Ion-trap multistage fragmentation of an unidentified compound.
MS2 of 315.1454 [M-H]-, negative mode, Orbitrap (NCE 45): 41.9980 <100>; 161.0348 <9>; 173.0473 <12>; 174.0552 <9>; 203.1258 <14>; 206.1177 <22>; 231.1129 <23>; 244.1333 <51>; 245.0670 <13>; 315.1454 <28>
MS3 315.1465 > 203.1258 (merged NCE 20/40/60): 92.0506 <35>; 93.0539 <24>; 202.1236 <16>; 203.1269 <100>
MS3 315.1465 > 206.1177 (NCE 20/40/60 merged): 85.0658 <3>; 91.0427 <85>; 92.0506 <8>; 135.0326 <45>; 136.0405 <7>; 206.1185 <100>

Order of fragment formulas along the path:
C16H19N4O3- -(C4H3N3O)-> C12H16NO2-
Question: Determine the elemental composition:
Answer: C16H20N4O3
Question: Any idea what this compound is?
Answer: pentyl 4-[(6-methyl-3-oxo-2,3-dihydro-1,2,4-triazin-5-yl)amino]benzoate
Question: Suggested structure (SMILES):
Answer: CCCCCOC(=O)c1ccc(Nc2nc(=O)[nH]nc2C)cc1
